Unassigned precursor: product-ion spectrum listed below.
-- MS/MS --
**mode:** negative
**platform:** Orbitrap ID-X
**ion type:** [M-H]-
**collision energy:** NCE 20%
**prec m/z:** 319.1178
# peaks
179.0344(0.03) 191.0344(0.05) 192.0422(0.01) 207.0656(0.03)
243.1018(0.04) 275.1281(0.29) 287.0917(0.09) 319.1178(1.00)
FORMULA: C17H20O6
NAME: mycophenolic acid
SMILES: COc1c(C)c2c(c(O)c1CC=C(C)CCC(=O)O)C(=O)OC2
